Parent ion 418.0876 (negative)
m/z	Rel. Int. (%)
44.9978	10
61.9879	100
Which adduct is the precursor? [M+Cl]-. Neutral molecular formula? C16H22ClN5O2S. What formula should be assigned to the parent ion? C16H22Cl2N5O2S-. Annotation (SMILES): CNS(=O)(=O)C1CCN(Cc2nnc(-c3ccc(Cl)cc3)n2C)CC1. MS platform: Orbitrap ID-X. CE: 60% (normalized).
